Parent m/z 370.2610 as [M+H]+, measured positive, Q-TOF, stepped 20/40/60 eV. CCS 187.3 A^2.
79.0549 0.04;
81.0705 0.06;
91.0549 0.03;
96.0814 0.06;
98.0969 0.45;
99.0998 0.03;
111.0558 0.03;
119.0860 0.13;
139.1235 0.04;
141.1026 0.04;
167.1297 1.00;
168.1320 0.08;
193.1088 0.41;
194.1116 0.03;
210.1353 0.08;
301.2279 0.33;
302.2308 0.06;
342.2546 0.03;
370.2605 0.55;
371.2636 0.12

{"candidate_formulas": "C21H31N5O (+2.3 ppm), C17H37ClFN3O2 (-5.7 ppm), C18H35N5OS (-6.8 ppm); 19 CHNOPSFCl formulas within 10 ppm", "formula": "C21H31N5O", "precursor_ion": "C21H32N5O+", "fragments": "193.1088 C9H13N4O+, 167.1297 C8H15N4+, 98.0969 C6H12N+", "diagnostic_ions": "91.0549 = benzyl/tropylium", "groups": "urea; benzene ring; piperidine", "smiles": "CCc1ccc(C(C)(C)CNC(=O)N2CCCC(Cn3ccnn3)C2)cc1"}
